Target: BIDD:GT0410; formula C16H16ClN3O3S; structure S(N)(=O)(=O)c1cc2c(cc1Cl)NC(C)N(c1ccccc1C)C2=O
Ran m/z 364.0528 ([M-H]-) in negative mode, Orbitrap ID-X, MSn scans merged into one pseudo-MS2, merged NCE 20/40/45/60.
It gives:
strong (>30%): 364.051 [C16H15ClN3O3S-]
medium (5-30%): 256.978 [C9H6ClN2O3S-] 230.999 [C8H8ClN2O2S-] 178.006 [C9H5ClNO-] 176.998 [C9H4ClNO-] 152.027 [C8H7ClN-] 126.011 [C6H5ClN-] 77.965 [NO2S-]
weak (<5%): 142.030 [C9H4NO-] 131.061 [C8H7N2-] 116.050 [C8H6N-] 79.981 [H2NO2S-]
